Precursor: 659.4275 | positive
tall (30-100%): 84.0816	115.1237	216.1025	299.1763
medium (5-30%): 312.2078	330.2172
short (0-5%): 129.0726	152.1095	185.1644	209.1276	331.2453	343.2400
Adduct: [2M+H]+
Neutral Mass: 329.2103
Formula: C19H27N3O2
Precursor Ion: C38H55N6O4+
Groups: amide; lactam; secondary amine; benzene ring; pyrrolidine
Name: 1-(3,4-dimethylphenyl)-3-{2-[(methylamino)methyl]pyrrolidine-1-carbonyl}pyrrolidin-2-one
Smiles: CNCC1CCCN1C(=O)C1CCN(c2ccc(C)c(C)c2)C1=O
Instrument: Bruker timsTOF Pro 2
Collision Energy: 60 eV
Ccs: 260.4
